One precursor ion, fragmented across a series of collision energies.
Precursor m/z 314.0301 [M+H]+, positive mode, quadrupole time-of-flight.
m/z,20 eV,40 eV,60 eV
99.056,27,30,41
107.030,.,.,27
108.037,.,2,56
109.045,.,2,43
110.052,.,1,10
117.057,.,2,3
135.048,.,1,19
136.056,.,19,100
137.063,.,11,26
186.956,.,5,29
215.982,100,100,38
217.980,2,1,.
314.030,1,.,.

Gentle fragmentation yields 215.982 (C8H8BrFN+) as the main ion, while stronger fragmentation makes 136.056 (C8H7FN+) the main ion.
Assign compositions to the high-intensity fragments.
215.982 C8H8BrFN+, 186.956 C7H5BrF+, 136.056 C8H7FN+, 135.048 C8H6FN+, 109.045 C7H6F+, 108.037 C7H5F+, 107.030 C7H4F+, 99.056 C4H7N2O+
Anyone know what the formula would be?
C12H13BrFN3O
Structure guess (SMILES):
n1nc(CC)oc1CNc1cc(Br)c(F)cc1C
What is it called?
5-bromo-N-[(5-ethyl-1,3,4-oxadiazol-2-yl)methyl]-4-fluoro-2-methylaniline
